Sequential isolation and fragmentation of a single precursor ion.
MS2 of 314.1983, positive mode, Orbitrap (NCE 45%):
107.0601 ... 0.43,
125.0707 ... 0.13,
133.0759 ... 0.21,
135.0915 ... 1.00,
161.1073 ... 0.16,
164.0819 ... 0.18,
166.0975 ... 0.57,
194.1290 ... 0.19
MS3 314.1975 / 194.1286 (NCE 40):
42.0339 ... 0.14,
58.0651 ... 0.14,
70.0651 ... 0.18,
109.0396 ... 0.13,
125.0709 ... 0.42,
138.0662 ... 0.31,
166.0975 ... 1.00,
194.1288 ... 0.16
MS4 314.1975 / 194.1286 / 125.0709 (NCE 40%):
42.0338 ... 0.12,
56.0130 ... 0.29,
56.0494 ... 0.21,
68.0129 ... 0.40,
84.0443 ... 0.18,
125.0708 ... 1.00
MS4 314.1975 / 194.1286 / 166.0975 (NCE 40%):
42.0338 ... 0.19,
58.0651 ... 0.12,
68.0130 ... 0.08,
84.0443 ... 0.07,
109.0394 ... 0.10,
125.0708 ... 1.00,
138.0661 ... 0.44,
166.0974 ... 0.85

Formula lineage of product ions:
C17H24N5O+, minus C7H8N2 gives C10H16N3O+, minus C4H7N gives C6H9N2O+
C17H24N5O+, minus C7H8N2 gives C10H16N3O+, minus C2H4 gives C8H12N3O+
{"adduct": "[M+H]+", "formula": "C17H23N5O", "smiles": "N1(c2cc(OCC)nc(C)n2)CCCN(c2ccccn2)CC1", "name": "1-(6-ethoxy-2-methylpyrimidin-4-yl)-4-(pyridin-2-yl)-1,4-diazepane"}
